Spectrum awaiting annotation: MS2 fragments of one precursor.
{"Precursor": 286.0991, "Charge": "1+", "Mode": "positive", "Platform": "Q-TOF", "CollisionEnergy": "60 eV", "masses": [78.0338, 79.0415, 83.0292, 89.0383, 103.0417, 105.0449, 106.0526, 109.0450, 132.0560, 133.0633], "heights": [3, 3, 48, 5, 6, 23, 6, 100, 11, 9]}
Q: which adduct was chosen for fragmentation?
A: [M+H]+
Q: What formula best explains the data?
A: C15H12FN3O2
Q: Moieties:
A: carboxylic acid, aniline nitrogen, benzene ring, pyrazole, aryl fluoride
Q: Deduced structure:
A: O=C(O)c1n[nH]c2ccc(NCc3cccc(F)c3)cc12
Q: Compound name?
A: 5-{[(3-fluorophenyl)methyl]amino}-1H-indazole-3-carboxylic acid
